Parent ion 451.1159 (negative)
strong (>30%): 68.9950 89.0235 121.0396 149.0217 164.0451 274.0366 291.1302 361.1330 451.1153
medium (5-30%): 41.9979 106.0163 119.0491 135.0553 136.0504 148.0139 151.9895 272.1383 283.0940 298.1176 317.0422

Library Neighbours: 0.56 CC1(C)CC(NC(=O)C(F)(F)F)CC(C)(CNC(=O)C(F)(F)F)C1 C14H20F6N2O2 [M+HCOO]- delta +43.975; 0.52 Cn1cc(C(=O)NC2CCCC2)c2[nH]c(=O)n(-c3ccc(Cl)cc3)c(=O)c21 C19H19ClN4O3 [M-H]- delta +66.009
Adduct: [M-H]-
Formula: C23H21ClN4O4
Fragments: 317.0422 C14H10ClN4O3-, 274.0366 C13H9ClN3O2-, 164.0451 C7H6N3O2-, 136.0504 C6H6N3O-, 41.9979 CNO-
Groups: amide, methoxy, benzene ring, pyrimidine, aryl chloride
Smiles: c1(CCNC(=O)c2cn(C)c3c(=O)n(-c4ccc(Cl)cc4)c(=O)[nH]c23)ccccc1OC
Instrument: Orbitrap ID-X
Collision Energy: stepped or merged NCE 20/45/60
